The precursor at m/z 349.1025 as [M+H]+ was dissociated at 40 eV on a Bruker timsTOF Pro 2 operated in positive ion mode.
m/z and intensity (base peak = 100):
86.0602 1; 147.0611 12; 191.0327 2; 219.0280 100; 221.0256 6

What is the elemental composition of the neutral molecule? C17H17FN2O3S
Please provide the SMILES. Cc1sc(C(=O)N2CCOC(C(N)=O)C2)cc1-c1ccc(F)cc1
